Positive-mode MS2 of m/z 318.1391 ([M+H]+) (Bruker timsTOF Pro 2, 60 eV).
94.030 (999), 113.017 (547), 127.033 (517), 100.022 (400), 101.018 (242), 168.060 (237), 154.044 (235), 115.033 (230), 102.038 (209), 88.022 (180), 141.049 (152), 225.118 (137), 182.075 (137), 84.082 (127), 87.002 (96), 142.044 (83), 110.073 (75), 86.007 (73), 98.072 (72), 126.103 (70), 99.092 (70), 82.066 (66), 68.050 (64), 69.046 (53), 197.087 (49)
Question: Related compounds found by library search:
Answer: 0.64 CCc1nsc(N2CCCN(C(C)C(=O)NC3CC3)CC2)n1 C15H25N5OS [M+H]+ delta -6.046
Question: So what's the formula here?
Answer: C15H19N5OS
Question: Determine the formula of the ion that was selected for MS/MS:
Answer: C15H20N5OS+
Question: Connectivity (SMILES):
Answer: O=C(c1ccc[nH]1)N1CCCN(c2nc(C3CC3)ns2)CC1
